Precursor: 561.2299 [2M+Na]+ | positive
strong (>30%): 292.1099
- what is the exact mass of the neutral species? 269.1198
- Empirical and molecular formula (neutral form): C12H19N3O2S
- Instrument: Bruker timsTOF Pro 2
- Which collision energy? 40 eV
- Collision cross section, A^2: 223.4
